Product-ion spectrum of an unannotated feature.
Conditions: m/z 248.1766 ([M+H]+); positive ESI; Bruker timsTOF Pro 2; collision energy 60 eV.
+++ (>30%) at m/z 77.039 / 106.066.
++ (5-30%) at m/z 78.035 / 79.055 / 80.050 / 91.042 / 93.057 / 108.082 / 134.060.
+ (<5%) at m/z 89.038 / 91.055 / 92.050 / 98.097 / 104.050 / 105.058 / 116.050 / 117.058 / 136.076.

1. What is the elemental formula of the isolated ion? C14H22N3O+
2. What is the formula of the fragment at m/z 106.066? C7H8N+
3. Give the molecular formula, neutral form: C14H21N3O
4. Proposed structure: Cc1ccc(C(=O)N2CCC(CN)CC2)c(C)n1
